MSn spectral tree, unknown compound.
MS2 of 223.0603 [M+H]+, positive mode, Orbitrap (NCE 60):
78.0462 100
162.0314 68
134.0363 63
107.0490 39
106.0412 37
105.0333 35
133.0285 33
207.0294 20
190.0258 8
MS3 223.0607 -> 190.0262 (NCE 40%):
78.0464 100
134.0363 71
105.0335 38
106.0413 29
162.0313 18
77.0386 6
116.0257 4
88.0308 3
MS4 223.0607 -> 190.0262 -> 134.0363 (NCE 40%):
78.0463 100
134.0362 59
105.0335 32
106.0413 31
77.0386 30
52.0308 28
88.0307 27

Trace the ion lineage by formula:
C11H11O5+ -(CH5O)-> C10H6O4+ -(C2O2)-> C8H6O2+
MolecularFormula:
C11H10O5
Assign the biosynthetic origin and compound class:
Shikimates and Phenylpropanoids; Coumarins
Title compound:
Fraxidin
Write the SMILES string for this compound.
COc1cc2ccc(=O)oc2c(O)c1OC
Taxa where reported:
Saposhnikovia divaricata, Salsola laricifolia, Fraxinus ornus, Eurycoma longifolia and 7 more
